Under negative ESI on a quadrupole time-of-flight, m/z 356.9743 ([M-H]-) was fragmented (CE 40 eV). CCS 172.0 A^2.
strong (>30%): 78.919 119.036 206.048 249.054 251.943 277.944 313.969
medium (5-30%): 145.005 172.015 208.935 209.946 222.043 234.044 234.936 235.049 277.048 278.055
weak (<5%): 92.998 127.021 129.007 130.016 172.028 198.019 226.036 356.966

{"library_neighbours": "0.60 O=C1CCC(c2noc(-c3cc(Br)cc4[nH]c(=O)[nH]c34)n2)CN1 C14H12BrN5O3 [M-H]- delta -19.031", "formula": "C13H7BrN6O2", "diagnostic_ions": "78.919 = bromide", "smiles": "O=c1[nH]c2cc(Br)cc(-c3nc(-c4cnccn4)no3)c2[nH]1", "name": "6-bromo-4-[3-(pyrazin-2-yl)-1,2,4-oxadiazol-5-yl]-2,3-dihydro-1H-1,3-benzodiazol-2-one"}
